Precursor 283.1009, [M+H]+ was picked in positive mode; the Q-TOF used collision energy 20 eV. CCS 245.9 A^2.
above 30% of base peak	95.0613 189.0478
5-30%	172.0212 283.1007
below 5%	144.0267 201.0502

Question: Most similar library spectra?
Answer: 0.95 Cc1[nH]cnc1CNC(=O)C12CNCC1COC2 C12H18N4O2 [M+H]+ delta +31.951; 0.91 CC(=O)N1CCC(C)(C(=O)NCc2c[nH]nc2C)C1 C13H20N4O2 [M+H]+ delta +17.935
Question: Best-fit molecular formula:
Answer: C12H12F2N4O2
Question: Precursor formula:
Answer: C12H13F2N4O2+
Question: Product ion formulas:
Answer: 189.0478 C7H7F2N2O2+; 172.0212 C7H4F2NO2+
Question: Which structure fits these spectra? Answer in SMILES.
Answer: Cc1cn[nH]c1CNC(=O)c1ccc(OC(F)F)cn1
